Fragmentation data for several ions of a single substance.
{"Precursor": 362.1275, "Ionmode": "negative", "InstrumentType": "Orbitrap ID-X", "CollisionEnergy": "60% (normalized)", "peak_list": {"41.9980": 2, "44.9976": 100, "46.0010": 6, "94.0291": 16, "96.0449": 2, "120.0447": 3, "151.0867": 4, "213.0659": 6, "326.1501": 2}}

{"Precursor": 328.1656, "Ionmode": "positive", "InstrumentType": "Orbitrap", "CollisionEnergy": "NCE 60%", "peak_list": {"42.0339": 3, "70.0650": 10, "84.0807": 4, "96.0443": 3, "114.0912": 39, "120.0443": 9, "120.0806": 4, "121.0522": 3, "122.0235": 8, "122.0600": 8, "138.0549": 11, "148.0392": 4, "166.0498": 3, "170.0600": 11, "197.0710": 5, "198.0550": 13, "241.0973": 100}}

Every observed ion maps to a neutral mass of 327.1581 from 362.1275 as [M+Cl]-; 327.1583 from 328.1656 as [M+H]+.
Which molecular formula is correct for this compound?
C18H21N3O3
Assign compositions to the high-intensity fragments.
from the [M+Cl]- precursor, 213.0659 C12H9N2O2-, 94.0291 C5H4NO-
What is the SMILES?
O=C(Nc1ccccc1)c1ccc(=O)n(CCN2CCOCC2)c1
So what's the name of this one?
1-[2-(MORPHOLIN-4-YL)ETHYL]-6-OXO-N-PHENYL-1,6-DIHYDROPYRIDINE-3-CARBOXAMIDE
